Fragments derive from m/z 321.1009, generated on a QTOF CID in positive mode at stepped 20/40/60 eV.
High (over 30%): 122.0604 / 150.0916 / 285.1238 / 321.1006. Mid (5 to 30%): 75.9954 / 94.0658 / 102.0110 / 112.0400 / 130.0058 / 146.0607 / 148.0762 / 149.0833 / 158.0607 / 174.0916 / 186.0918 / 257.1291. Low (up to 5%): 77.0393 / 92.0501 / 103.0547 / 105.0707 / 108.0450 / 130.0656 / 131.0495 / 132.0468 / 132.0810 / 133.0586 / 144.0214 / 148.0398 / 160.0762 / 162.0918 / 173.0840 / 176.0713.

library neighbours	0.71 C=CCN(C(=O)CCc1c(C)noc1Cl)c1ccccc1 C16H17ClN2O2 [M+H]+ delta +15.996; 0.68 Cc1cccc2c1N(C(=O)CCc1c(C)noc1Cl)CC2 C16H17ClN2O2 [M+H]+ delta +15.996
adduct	[M+H]+
formula	C16H17ClN2O3
fragments	285.1238 C16H17N2O3+, 257.1291 C15H17N2O2+, 186.0918 C12H12NO+, 150.0916 C9H12NO+, 148.0762 C9H10NO+, 130.0058 C5H5ClNO+, 122.0604 C7H8NO+, 75.9954 C2H3ClN+
smiles	Cc1noc(Cl)c1CCC(=O)N1CCCc2cccc(O)c21
